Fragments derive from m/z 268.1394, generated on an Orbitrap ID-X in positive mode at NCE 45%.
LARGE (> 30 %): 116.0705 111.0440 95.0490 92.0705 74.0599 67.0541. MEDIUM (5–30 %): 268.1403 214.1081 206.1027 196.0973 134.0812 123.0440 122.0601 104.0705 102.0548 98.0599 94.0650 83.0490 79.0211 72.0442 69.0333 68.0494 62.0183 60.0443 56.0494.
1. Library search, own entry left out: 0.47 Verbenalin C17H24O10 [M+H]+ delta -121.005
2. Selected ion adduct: [M+H]+
3. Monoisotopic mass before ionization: 267.1318
4. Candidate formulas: C10H21NO7 (+1.2 ppm), C11H20ClF2N3 (+2.8 ppm), C9H19F2N5S (-3.0 ppm); 5 CHNOPSFCl formulas within 5 ppm
5. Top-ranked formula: C10H21NO7
6. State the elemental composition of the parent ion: C10H22NO7+
7. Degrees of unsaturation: 1
8. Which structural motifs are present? alcohol, secondary amine
9. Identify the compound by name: voglibose
10. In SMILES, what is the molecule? OCC(CO)NC1CC(O)(CO)C(O)C(O)C1O
